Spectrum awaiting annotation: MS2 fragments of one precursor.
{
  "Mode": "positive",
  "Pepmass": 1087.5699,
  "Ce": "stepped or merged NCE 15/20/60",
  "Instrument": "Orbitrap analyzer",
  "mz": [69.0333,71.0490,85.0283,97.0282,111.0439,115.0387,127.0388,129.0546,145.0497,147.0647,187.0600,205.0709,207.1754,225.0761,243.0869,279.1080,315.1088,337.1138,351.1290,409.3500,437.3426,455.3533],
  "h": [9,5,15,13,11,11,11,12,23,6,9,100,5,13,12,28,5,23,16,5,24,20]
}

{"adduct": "[M+H]+", "neutral_mass": "1086.5611", "precursor_ion": "C54H87O22+", "fragments": "437.3426 C30H45O2+, 337.1138 C13H21O10+, 279.1080 C11H19O8+, 205.0709 C8H13O6+, 145.0497 C6H9O4+", "formula": "C54H86O22", "rdbe": "12", "class": "Terpene glycosides", "groups": "carboxylic acid; ester; alcohol; glycoside", "smiles": "CC(=O)OC1C(O)COC(OC2C(C)OC(OC3C(OC4C(OC5CCC6(C)C(CCC7(C)C6CC=C6C8CC(C)(C)CCC8(C(=O)O)CCC67C)C5(C)CO)OC(CO)C(O)C4O)OCC(O)C3O)C(O)C2O)C1O"}
